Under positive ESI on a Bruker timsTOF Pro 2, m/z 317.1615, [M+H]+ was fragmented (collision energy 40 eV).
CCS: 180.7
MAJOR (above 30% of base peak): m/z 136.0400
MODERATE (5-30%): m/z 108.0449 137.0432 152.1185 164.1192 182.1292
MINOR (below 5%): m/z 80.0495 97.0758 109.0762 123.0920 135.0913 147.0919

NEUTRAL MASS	316.1535
FORMULA	C16H20N4O3
RDBE	9
GROUPS	amide, phenol, pyridine, pyrazole
NAME	N-[(2R,3S)-2-(1,3-dimethyl-1H-pyrazol-4-yl)oxolan-3-yl]-6-hydroxy-2-methylpyridine-3-carboxamide
SMILES	Cc1nc(O)ccc1C(=O)NC1CCOC1c1cn(C)nc1C
